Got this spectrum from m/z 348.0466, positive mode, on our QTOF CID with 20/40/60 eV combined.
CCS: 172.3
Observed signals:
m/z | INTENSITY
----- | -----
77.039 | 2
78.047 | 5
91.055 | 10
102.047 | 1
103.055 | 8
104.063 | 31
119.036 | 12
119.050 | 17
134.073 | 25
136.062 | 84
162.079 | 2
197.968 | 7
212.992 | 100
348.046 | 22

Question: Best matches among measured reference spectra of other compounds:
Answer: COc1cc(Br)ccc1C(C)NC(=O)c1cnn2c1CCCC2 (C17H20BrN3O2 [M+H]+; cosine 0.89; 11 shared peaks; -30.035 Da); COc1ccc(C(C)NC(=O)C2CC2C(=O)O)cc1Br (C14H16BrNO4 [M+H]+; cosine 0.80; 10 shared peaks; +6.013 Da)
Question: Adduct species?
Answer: [M+H]+
Question: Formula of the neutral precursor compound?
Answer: C14H14BrN5O
Question: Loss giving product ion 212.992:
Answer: C5H5N5
Question: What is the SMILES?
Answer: COc1cc(Br)ccc1C(C)Nc1ncnc2nc[nH]c12
